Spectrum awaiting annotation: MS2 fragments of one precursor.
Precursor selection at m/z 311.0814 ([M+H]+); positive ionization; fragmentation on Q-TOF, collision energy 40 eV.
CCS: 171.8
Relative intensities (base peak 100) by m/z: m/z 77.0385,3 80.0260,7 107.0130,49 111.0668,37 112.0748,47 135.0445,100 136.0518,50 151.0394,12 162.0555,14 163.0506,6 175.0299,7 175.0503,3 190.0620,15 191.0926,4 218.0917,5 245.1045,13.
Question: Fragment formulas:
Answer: 135.0445 C8H7O2+; 111.0668 C4H7N4+; 107.0130 C6H3O2+
Question: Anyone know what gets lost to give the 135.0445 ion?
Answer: C4H8N4O2S
Question: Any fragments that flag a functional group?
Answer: 77.0385 = phenyl
Question: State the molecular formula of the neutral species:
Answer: C12H14N4O4S
Question: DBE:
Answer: 8
Question: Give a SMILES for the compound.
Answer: c1(CC)n[nH]c(NS(=O)(=O)c2ccc3c(c2)OCCO3)n1
